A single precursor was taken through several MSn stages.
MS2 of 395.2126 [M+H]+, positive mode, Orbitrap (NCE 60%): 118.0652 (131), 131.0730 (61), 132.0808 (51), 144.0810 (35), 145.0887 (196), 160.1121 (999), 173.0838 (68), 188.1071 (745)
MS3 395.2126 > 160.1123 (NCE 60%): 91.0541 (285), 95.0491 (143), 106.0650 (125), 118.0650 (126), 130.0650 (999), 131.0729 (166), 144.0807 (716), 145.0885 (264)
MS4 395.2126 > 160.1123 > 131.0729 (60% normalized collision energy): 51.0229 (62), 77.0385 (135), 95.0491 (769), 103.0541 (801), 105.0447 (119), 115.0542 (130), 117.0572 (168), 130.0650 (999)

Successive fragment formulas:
C24H28FN2O2+ -(C13H14FNO2)-> C11H14N+ -(C2H5)-> C9H9N+
Formula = C24H27FN2O2
Class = Organic oxygen compounds > Organooxygen compounds > Carbonyl compounds
Smiles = CC1(C)C(=O)N(CCN2CCC(C(=O)c3ccc(F)cc3)CC2)c2ccccc21
